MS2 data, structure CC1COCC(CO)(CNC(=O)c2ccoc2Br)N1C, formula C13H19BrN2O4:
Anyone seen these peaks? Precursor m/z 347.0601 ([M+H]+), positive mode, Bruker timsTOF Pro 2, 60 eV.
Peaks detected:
m_z:172.924, i:100
m_z:171.939, i:3
m_z:144.928, i:5
m_z:140.108, i:9
m_z:130.913, i:27
m_z:126.093, i:2
m_z:116.934, i:18
m_z:113.083, i:3
m_z:106.913, i:6
m_z:100.076, i:3
m_z:86.097, i:2
m_z:84.082, i:6
m_z:82.066, i:11
m_z:72.082, i:12
m_z:70.067, i:3
Collision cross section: 166.8
